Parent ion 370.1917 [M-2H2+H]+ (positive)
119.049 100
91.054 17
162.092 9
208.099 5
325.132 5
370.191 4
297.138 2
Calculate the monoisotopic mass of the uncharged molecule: 373.2154. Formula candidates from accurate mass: C13H32FN5O4S (-0.5 ppm), C24H27N3O (+0.8 ppm), C14H28FN9S (-4.1 ppm), C16H31F4N3S (-4.7 ppm), C17H24FN9 (+5.0 ppm); 41 CHNOPSFCl formulas within 10 ppm. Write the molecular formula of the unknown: C24H27N3O. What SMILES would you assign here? c1(C)[nH]c2ccccc2c1C1=CCN(Cc2cccc(C(=O)N(C)C)c2)CC1. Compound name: N,N-dimethyl-3-{[4-(2-methyl-1H-indol-3-yl)-1,2,3,6-tetrahydropyridin-1-yl]methyl}benzamide. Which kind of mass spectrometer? Bruker timsTOF Pro 2. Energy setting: 40 eV. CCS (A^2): 200.8.
